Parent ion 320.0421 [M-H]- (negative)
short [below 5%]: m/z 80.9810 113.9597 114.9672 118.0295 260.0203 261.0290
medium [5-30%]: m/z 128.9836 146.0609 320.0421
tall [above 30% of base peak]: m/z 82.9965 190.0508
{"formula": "C15H15NO3S2", "smiles": "CSc1ccsc1C(=O)Nc1ccc(CCC(=O)O)cc1", "instrument": "Bruker timsTOF Pro 2", "collision_energy": "20/40/60 eV combined", "ccs": "179.3"}
